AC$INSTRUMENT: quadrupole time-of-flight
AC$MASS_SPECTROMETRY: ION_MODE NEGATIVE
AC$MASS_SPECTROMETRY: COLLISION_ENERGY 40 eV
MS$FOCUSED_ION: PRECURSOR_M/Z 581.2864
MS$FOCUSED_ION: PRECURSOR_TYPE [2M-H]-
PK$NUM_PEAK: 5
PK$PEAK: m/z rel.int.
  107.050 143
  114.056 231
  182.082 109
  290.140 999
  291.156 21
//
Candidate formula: C16H21NO4
2D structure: Cc1ccccc1OCCCC(=O)N1CCC(C(=O)O)C1
